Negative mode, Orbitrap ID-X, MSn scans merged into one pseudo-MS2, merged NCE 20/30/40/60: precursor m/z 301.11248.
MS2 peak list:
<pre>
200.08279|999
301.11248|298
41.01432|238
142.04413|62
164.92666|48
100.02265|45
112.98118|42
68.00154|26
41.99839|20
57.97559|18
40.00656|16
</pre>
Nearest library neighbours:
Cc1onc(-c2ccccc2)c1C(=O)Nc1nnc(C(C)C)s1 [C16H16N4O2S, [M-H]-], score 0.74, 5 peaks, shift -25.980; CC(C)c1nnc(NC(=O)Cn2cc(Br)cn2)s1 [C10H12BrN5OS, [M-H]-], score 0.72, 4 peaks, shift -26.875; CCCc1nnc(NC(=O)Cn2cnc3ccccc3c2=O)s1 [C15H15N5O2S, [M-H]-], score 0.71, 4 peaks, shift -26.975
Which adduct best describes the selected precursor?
[M-H]-
MolecularFormula:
C15H18N4OS
Structure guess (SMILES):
CCCc1nsc(NC2CCc3ccccc3NC2=O)n1
